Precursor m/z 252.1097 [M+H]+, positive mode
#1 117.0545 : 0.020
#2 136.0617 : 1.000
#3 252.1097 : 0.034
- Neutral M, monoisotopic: 251.1018
- Formula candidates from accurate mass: C10H13N5O3 (+2.3 ppm), C8H15F2N5S (+3.2 ppm), C8H18N3O4P (-4.3 ppm), C9H18ClN3O3 (-5.0 ppm); 6 CHNOPSFCl formulas within 5 ppm
- Empirical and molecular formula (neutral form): C10H13N5O3
- State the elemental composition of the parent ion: C10H14N5O3+
- Major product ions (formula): 136.0617 C5H6N5+
- What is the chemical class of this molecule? Nucleosides, nucleotides, and analogues > Purine nucleosides > Purine 2-deoxyribonucleosides
- NPClassifier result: Carbohydrates > Nucleosides
- Can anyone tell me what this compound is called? 2'-deoxyadenosine
- What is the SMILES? Nc1ncnc2c1ncn2C1CC(O)C(CO)O1
- Which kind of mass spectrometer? Orbitrap ID-X
- Which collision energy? NCE 15%
